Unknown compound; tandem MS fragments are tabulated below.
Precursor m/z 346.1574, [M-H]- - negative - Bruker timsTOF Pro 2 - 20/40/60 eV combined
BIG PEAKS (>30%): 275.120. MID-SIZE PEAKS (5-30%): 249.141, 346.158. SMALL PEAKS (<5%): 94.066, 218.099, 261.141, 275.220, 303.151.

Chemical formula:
C18H22FN3O3
Which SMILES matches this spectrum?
N1(CC(=O)NC(c2ccc(F)cc2)C2CCCC2)CCC(=O)NC1=O
